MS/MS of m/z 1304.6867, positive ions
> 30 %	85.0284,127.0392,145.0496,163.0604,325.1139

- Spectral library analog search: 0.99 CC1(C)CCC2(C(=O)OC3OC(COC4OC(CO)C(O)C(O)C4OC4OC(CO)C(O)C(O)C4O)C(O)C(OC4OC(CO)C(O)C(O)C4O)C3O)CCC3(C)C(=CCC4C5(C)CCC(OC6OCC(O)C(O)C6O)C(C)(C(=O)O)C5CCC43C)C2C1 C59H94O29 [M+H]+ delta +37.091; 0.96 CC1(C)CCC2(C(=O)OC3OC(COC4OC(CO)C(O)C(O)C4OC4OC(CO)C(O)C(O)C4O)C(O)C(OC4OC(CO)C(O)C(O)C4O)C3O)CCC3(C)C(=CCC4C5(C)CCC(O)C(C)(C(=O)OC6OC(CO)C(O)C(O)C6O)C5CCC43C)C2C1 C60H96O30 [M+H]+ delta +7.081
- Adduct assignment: [M+NH4]+
- Neutral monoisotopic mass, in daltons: 1286.6507
- Write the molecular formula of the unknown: C60H102O29
- What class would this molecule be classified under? Steroids and steroid derivatives / Steroidal glycosides
- Anyone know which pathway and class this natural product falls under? Terpenoids; Triterpenoids
- Identify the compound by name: Mogroside V
- Can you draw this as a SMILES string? C(O)C1OC(OC2C(OC(CCC(C)C3CCC4(C)C5CC=C6C(CCC(OC7OC(COC8OC(CO)C(O)C(O)C8O)C(O)C(O)C7O)C6(C)C)C5(C)C(O)CC34C)C(C)(C)O)OC(COC3OC(CO)C(O)C(O)C3O)C(O)C2O)C(O)C(O)C1O
- Genus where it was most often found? Siraitia
- Instrument: Orbitrap ID-X
- CE: NCE 20%
